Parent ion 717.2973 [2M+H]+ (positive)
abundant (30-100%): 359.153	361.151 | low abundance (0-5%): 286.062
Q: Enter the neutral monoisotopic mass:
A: 358.1448
Q: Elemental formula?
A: C20H23ClN2O2
Q: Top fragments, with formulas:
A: 359.153 C20H24ClN2O2+
Q: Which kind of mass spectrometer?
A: Bruker timsTOF Pro 2
Q: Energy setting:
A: 40 eV
Q: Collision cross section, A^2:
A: 270.0
